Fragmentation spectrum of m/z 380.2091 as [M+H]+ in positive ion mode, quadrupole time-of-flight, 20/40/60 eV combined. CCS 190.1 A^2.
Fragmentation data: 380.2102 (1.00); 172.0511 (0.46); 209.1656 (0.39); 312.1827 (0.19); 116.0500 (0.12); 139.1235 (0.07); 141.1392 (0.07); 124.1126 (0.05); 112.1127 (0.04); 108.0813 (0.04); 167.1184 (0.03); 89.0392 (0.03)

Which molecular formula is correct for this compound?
C21H25N5O2
Inferred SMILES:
O=C(c1c[nH]nc1-c1ccncc1)N1CCC2(CCCN(C(=O)C3CC3)C2)C1
